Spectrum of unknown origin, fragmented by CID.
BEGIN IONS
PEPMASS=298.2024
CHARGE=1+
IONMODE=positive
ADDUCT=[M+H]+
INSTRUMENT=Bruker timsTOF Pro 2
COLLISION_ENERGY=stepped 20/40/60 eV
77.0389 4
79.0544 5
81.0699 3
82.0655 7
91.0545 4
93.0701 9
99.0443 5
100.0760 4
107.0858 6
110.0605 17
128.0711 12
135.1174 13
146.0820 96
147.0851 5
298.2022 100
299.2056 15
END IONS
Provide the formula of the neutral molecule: C16H27NO4
Please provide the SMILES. O=C(CCCC1CCCCC1)N1CCC(O)(C(=O)O)CC1
